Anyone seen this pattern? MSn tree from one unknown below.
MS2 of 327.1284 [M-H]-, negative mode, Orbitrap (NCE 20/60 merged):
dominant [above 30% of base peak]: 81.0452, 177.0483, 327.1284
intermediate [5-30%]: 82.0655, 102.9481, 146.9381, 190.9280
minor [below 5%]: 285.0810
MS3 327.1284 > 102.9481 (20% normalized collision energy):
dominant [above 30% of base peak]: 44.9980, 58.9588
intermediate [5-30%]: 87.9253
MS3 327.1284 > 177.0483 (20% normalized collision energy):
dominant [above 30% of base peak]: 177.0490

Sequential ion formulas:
C17H19N4OS- -(C8H10N2O)-> C9H9N2S-
Question: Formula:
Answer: C17H20N4OS
Question: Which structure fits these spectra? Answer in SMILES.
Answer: Cc1cc(C(=O)Nc2nc3c(C)ccc(C)c3s2)n(C(C)C)n1
